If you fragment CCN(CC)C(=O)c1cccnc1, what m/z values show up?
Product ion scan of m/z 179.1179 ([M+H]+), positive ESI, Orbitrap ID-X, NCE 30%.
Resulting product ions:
72.080 [0.259] <C4H10N+>
80.049 [0.038] <C5H6N+>
108.044 [1.000] <C6H6NO+>
179.118 [0.237] <C10H15N2O+>
